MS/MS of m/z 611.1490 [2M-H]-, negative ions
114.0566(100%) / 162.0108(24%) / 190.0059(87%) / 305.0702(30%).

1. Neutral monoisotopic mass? 306.0771
2. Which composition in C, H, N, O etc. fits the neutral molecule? C15H15ClN2O3
3. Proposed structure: c1cc2[nH]cc(CC(=O)NCC3(C(=O)O)CC3)c2cc1Cl
4. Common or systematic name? 1-{[2-(5-chloro-1H-indol-3-yl)acetamido]methyl}cyclopropane-1-carboxylic acid
5. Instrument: Bruker timsTOF Pro 2
6. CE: 60 eV
7. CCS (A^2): 231.5
